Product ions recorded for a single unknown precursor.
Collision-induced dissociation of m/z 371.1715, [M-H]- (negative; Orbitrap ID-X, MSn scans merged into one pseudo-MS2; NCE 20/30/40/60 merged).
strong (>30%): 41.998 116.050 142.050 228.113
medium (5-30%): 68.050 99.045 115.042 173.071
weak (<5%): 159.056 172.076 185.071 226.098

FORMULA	C19H24N4O4
GROUPS	carboxylic acid; amide; urea; benzene ring; indole; piperazine
SMILES	CC(C)C(NC(=O)N1CCN(C(=O)c2cc3ccccc3[nH]2)CC1)C(=O)O
